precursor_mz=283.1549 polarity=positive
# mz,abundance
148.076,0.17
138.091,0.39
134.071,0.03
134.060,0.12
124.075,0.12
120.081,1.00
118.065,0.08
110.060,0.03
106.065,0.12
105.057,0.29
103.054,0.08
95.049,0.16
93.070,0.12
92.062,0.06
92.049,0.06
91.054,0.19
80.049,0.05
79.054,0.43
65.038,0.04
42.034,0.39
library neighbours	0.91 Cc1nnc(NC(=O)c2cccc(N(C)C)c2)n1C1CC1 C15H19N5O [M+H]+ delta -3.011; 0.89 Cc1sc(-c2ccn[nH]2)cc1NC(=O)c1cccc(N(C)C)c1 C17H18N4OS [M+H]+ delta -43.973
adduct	[M+H]+
neutral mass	282.1481
formula	C16H18N4O
fragments	120.081 C8H10N+; 79.054 C6H7+; 42.034 C2H4N+
groups	amide, aniline nitrogen, benzene ring
smiles	CN(C)c1cccc(C(=O)Nc2nccnc2C2CC2)c1
instrument	Orbitrap ID-X
collision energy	60% (normalized)
